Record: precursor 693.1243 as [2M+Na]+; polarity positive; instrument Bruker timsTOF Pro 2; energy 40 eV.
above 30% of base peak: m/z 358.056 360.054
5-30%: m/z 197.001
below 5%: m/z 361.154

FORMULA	C15H14ClN3O4
FRAGMENTS	358.056 C15H14ClN3NaO4+, 197.001 C9H6ClO3+
SMILES	O=C(c1cc(Cl)c2c(c1)OCCO2)N1CCCC1c1ncon1
